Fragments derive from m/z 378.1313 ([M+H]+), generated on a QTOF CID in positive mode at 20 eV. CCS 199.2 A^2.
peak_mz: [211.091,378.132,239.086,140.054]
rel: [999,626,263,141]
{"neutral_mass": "377.1232", "candidate_formulas": "C17H23Cl2F2N3 (+0.8 ppm), C18H23N3O2S2 (+2.3 ppm), C17H19N3O7 (+4.6 ppm), C20H24ClNO2S (+6.4 ppm); 110 CHNOPSFCl formulas within 10 ppm", "formula": "C18H23N3O2S2", "fragments": "239.086 C11H15N2O2S+; 211.091 C10H15N2OS+; 140.054 C7H10NS+", "smiles": "CCCC(NC(=O)c1sc(C)nc1C)C(=O)N1CCc2sccc2C1"}
